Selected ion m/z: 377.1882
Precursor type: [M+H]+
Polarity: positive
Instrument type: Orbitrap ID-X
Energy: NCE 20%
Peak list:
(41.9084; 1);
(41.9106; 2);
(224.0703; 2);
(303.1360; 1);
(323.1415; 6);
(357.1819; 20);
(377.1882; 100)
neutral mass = 376.1812
candidate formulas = C21H21FN6 (-0.7 ppm), C18H27F3N2OS (+3.5 ppm), C13H28N8OS2 (-4.9 ppm); 42 CHNOPSFCl formulas within 5 ppm
formula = C21H21FN6
fragments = 357.1819 C21H21N6+, 323.1415 C17H16FN6+
smiles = Cc1c(F)c(Nc2ccc(-c3cn(C)cn3)cn2)cc2c1ncn2CC1CC1
